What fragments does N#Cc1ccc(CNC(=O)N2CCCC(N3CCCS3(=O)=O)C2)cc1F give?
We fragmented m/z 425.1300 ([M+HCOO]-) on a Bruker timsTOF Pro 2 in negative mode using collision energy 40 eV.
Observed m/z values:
strong (>30%): 120.0133 175.0317
medium (5-30%): 91.9820 258.1057
weak (<5%): 64.9710 147.0368 379.1251
